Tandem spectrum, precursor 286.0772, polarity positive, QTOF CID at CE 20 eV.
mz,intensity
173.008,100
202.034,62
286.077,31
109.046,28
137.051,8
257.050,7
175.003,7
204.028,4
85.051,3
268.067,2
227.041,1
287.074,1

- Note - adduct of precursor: [M+H]+
- What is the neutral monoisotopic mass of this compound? 285.0696
- Precursor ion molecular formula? C10H13FN5O2S+
- Provide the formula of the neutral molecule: C10H12FN5O2S
- Which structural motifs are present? sulfonamide, benzene ring, aryl fluoride
- Give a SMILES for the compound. Cc1cc(S(=O)(=O)NCc2nnnn2C)ccc1F
- Identify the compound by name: 4-fluoro-3-methyl-N-[(1-methyl-1H-1,2,3,4-tetrazol-5-yl)methyl]benzene-1-sulfonamide
